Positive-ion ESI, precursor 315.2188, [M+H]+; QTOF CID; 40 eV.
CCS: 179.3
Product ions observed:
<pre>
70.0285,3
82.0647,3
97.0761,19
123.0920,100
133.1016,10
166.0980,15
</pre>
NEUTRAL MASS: 314.2107
PRECURSOR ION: C18H27N4O+
FRAGMENTS: 166.0980 C8H12N3O+, 133.1016 C10H13+, 123.0920 C7H11N2+, 97.0761 C5H9N2+, 70.0285 C3H4NO+
FORMULA: C18H26N4O
RDBE: 8
GROUPS: urea; benzene ring; pyrazole
SMILES: N(C(=O)NC(C)c1cc(C)cc(C)c1)C(C)c1cn(C)nc1C
